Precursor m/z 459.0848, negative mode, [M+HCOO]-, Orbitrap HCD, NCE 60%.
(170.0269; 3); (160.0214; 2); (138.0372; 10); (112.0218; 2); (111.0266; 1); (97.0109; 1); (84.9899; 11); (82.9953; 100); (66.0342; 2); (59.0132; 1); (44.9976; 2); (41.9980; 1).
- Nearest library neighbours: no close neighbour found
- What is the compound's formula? C18H17F3N2O4S
- Structure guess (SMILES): C(c1cccs1)N1C(=O)COCC1C(=O)NCc1ccc(OC(F)(F)F)cc1
